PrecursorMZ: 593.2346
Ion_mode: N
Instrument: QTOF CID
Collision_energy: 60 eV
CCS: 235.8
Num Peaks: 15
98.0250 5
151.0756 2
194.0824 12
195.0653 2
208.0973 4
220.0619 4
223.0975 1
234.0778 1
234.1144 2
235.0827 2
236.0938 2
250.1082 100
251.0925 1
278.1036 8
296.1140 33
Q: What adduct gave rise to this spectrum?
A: [2M-H]-
Q: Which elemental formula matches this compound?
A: C14H19NO6
Q: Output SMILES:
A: COc1cc(C(=O)NCC(C)(O)C(=O)O)cc(OC)c1C
